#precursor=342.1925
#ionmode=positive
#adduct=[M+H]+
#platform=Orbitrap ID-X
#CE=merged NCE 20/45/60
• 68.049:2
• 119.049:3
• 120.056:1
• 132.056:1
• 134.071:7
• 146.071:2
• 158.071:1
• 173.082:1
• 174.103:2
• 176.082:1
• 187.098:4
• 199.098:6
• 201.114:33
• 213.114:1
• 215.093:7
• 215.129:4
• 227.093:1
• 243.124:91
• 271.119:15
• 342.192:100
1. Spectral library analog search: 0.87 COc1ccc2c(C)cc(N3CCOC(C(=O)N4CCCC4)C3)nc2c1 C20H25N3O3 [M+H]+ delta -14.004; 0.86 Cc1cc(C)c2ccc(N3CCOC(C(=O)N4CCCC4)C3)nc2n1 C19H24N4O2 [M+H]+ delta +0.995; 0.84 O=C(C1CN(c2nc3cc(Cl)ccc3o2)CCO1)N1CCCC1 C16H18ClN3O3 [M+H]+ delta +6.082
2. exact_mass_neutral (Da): 341.1852
3. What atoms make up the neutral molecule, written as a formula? C18H23N5O2
4. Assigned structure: O=C(C1CN(c2nccn3nc(C4CC4)cc23)CCO1)N1CCCC1
